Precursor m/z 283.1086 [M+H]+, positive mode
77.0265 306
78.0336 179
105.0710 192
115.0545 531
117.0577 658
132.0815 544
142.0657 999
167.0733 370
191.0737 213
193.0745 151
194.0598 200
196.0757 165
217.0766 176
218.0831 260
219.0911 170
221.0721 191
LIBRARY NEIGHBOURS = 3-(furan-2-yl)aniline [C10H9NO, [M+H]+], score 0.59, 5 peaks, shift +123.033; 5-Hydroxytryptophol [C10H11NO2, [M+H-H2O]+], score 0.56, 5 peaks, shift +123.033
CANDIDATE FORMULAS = C16H14N2O3 (+3.1 ppm), C10H16F2N2O5 (-5.0 ppm), C12H18F3O2P (+5.9 ppm), C11H14F4N2O2 (+7.7 ppm), C11H12F2N6O (-9.7 ppm); 32 CHNOPSFCl formulas within 10 ppm
FORMULA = C16H14N2O3
FRAGMENTS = 221.0721 C14H9N2O+; 194.0598 C13H8NO+; 142.0657 C10H8N+; 132.0815 C9H10N+; 117.0577 C8H7N+; 115.0545 C9H7+; 105.0710 C8H9+; 77.0265 C5H3N+
SMILES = Cc1cccc2c1N(C(=O)c1ccc(C(=O)O)nc1)CC2
INSTRUMENT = Bruker timsTOF Pro 2
COLLISION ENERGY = 60 eV
CCS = 166.1
